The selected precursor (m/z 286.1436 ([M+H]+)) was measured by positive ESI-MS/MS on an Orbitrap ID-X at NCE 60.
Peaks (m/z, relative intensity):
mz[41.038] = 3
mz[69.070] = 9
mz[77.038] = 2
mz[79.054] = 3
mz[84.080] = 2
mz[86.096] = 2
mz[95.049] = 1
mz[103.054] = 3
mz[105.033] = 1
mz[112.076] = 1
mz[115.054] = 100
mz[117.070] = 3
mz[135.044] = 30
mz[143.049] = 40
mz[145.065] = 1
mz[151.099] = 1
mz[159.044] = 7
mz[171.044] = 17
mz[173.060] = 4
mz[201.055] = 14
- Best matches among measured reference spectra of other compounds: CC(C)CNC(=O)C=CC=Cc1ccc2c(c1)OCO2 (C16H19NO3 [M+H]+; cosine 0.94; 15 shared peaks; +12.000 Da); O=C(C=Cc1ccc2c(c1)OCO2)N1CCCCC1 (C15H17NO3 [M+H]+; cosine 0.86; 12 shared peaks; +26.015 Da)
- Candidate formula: C17H19NO3
- Product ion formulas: 201.055 C12H9O3+, 173.060 C11H9O2+, 171.044 C11H7O2+, 159.044 C10H7O2+, 143.049 C10H7O+, 135.044 C8H7O2+, 115.054 C9H7+, 69.070 C5H9+
- Identify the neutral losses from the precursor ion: C5H11N (piperidine) to 201.055
- Can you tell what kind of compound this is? Alkaloids and derivatives
- Biosynthetic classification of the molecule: Alkaloids > Lysine alkaloids > Piperidine alkaloids
- Which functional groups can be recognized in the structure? amide, benzene ring, piperidine
- Compound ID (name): piperine
- Inferred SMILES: O=C(C=CC=Cc1ccc2c(c1)OCO2)N1CCCCC1
